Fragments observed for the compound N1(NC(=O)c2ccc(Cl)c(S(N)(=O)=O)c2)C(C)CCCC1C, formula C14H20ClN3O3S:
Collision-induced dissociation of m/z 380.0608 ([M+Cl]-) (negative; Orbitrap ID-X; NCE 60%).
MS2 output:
Abundant, above 30% of base peak at m/z 77.9647 167.0005.
Less abundant, 5-30% at m/z 41.9980 79.9804 105.0210 126.0104 131.0241 132.0318 152.9878 168.0083 188.9643 189.9723 194.9856.
Low abundance, below 5% at m/z 155.0037 214.9673 344.0822.
